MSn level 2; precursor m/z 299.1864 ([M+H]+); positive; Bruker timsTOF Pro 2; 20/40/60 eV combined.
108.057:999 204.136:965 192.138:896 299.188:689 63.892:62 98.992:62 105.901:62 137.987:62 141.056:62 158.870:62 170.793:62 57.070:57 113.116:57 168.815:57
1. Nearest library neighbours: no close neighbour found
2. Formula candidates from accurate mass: C17H22N4O (-0.8 ppm), C15H27N2O2P (-6.3 ppm), C11H24F2N4O3 (-8.5 ppm); 17 CHNOPSFCl formulas within 10 ppm
3. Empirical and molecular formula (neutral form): C17H22N4O
4. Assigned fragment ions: 192.138 C12H18NO+; 141.056 C10H7N+; 108.057 C5H6N3+
5. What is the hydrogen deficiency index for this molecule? 9
6. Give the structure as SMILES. CCN1CCOC(CNc2cnccn2)C1c1ccccc1
